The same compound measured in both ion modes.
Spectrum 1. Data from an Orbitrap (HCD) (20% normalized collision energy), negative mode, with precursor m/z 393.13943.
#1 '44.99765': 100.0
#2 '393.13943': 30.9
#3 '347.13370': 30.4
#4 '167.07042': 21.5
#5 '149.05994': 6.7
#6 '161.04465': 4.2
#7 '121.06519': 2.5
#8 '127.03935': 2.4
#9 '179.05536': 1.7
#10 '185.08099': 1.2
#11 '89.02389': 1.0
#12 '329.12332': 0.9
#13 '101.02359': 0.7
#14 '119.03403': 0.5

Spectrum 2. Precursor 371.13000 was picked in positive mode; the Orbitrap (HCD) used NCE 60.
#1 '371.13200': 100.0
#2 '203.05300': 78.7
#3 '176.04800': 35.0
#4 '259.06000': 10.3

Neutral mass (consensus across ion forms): 348.1412 from 393.13943 as [M+HCOO]-, 348.1408 from 371.13000 as [M+Na]+
Q: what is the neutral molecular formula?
C15H24O9
Identify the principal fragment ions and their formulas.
from the [M+HCOO]- precursor, 347.13370 C15H23O9-; 167.07042 C9H11O3-; 161.04465 C6H9O5-; 149.05994 C9H9O2-; 44.99765 CHO2-
Compound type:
Lipids and lipid-like molecules > Prenol lipids
NP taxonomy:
Terpenoids > Monoterpenoids
Molecular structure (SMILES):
CC1(O)CC(O)C2C=COC(OC3OC(CO)C(O)C(O)C3O)C21
Which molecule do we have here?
Ajugol
